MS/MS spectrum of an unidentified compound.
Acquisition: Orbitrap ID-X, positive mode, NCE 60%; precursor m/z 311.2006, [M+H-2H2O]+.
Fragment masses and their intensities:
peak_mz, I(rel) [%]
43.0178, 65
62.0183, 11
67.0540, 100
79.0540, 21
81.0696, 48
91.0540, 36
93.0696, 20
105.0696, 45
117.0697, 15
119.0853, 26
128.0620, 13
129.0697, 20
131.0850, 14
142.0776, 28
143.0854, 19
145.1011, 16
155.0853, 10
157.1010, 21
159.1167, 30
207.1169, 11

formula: C21H30O4
class: Lipids and lipid-like molecules > Steroids and steroid derivatives > Oxosteroids
smiles: CC(=O)C1=CCC2C3CC=C4CC(O)CC(O)C4(C)C3C(O)CC12C
